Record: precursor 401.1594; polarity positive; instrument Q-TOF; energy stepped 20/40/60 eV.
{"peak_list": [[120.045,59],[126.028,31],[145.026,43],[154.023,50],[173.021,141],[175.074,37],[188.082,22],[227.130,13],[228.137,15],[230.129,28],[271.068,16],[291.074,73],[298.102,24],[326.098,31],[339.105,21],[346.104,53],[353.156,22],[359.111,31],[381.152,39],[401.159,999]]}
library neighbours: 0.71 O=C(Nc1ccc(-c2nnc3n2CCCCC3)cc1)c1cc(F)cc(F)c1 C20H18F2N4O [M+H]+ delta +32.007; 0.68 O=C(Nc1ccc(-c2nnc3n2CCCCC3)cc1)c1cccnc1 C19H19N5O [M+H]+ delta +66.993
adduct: [M+H]+
neutral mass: 400.1511
formula: C21H19F3N4O
rdbe: 13
smiles: O=C(Nc1ccc(-c2nnc3n2CCCCC3)cc1)c1ccc(C(F)(F)F)cc1
